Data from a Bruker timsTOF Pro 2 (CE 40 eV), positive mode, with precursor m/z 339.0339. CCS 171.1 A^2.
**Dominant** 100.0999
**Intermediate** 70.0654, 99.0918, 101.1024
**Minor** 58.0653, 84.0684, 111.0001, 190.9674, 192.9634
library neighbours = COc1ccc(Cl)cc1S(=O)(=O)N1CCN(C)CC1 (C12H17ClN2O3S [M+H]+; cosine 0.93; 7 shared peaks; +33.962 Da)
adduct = [M+H]+
formula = C12H16Cl2N2O3S
rdbe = 5
smiles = c1(Cl)ccc(S(=O)(=O)N2CCN(C)CC2)c(OC)c1Cl
